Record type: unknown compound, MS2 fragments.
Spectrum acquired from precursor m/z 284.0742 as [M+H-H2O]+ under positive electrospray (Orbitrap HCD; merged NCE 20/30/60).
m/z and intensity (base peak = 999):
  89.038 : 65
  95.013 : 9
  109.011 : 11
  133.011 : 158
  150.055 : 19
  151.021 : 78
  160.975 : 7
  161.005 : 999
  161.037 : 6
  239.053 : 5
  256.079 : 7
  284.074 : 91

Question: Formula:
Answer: C16H15NO3S
Question: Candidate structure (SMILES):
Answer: CC(O)(CNC(=O)c1cc2ccccc2s1)c1ccco1
